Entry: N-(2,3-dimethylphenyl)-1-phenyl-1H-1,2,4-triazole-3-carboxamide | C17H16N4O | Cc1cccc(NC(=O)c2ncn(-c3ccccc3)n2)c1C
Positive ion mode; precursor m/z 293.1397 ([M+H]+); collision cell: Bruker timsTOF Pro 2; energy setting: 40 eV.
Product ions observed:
30-100%: 172.052
5-30%: 117.046,190.062
0-5%: 77.040,92.050,144.057,148.077,260.107,275.130
Collision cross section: 172.8
